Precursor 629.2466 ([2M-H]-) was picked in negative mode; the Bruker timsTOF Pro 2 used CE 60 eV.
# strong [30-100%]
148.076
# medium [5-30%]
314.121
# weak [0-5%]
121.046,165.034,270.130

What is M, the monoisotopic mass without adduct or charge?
315.1271
Report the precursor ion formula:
C36H35F2N2O6-
Assign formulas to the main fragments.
148.076 C9H10NO-
Propose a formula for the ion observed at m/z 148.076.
C9H10NO-
What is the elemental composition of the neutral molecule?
C18H18FNO3
How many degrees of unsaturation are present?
10
Which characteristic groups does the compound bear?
carboxylic acid, amide, benzene ring, aryl fluoride
Write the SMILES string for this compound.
CCc1ccccc1C(=O)NC(CC(=O)O)c1ccc(F)cc1
